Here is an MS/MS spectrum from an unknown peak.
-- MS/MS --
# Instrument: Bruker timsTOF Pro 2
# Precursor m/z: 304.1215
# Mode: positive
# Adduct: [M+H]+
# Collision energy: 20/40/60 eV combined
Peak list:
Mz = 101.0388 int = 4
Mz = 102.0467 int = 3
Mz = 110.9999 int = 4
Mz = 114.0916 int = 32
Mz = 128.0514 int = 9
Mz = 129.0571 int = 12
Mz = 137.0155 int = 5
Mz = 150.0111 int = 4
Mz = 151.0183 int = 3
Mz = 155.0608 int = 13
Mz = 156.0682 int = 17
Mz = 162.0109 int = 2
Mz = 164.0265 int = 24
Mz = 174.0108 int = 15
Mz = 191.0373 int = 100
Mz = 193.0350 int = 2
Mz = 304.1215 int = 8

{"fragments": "191.0373 C10H8ClN2+, 156.0682 C10H8N2+, 114.0916 C6H12NO+", "formula": "C16H18ClN3O", "groups": "alcohol; tertiary amine; benzene ring; piperidine; pyrazole; aryl chloride", "smiles": "OC12CC1CCN(Cc1c[nH]nc1-c1cccc(Cl)c1)C2"}
